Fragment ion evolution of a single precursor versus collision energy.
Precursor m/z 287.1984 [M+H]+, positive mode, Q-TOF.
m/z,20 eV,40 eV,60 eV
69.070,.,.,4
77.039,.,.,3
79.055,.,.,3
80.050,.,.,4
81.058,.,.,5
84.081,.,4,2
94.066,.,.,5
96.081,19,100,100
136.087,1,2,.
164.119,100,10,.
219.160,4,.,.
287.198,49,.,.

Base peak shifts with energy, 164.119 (C9H14N3+) first, then 96.081 (C6H10N+) at the top of the ramp.
Q: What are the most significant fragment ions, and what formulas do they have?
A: 164.119 C9H14N3+, 96.081 C6H10N+
Q: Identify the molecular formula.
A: C15H22N6
Q: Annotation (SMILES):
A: Cn1c(CN2CCCC2Cn2cccn2)nnc1C1CC1
